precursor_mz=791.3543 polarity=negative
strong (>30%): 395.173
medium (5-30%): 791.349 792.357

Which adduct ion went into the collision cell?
[2M-H]-
Molecular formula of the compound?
C21H24N4O4
Instrument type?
Bruker timsTOF Pro 2
Energy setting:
20 eV
CCS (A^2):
267.8
